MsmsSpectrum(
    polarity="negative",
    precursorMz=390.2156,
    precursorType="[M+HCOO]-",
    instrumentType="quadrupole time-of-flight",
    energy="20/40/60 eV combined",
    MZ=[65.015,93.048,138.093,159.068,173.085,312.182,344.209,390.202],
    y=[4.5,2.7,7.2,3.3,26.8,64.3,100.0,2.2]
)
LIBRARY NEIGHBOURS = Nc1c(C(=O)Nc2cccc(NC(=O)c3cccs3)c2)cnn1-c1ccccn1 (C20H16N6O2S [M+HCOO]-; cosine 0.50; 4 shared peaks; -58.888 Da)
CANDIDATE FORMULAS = C17H32ClN3O2 (-2.6 ppm), C18H27N5O2 (+2.7 ppm), C12H29F2N5O4 (-4.0 ppm), C17H31NO6 (+6.5 ppm), C13H25F2N9 (-7.8 ppm); 18 CHNOPSFCl formulas within 10 ppm
FORMULA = C18H27N5O2
SMILES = c1(N)cc(N2CC(OC)CC2CNC(=O)C(C)=C2CCCC2)ncn1
